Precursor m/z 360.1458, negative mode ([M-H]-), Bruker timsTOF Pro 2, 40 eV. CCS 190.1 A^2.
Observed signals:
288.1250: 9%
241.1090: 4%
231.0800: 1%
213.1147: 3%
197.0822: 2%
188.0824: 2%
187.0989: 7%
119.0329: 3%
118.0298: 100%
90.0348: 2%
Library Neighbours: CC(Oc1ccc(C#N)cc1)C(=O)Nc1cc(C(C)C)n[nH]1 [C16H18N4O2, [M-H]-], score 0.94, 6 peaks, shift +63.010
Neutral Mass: 361.1539
Candidate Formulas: C20H19N5O2 (-2.2 ppm), C9H22ClF2N9O2 (-6.2 ppm), C14H29F2NO3S2 (-7.2 ppm); 67 CHNOPSFCl formulas within 10 ppm
Formula: C20H19N5O2
Fragments: 288.1250 C17H14N5-; 241.1090 C13H13N4O-; 213.1147 C12H13N4-; 187.0989 C10H11N4-; 118.0298 C7H4NO-
Smiles: CCc1n[nH]c(-c2ccccc2NC(=O)C(C)Oc2ccc(C#N)cc2)n1
